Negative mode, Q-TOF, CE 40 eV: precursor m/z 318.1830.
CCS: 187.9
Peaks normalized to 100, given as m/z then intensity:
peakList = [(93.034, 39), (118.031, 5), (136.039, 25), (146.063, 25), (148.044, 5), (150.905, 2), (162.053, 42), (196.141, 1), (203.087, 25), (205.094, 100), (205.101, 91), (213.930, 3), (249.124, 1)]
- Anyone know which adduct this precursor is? [M-H]-
- Top-ranked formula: C17H25N3O3
- Identify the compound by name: 4-(3-hydroxybenzoyl)-N-(3-methylbutan-2-yl)piperazine-1-carboxamide
- Which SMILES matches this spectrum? CC(C)C(C)NC(=O)N1CCN(C(=O)c2cccc(O)c2)CC1
